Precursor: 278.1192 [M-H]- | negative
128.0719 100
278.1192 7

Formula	C15H18FNO3
Precursor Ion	C15H17FNO3-
Smiles	CC(C(=O)O)N(C(=O)CCc1ccccc1F)C1CC1
Instrument	Bruker timsTOF Pro 2
Collision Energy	20 eV
Ccs	165.0
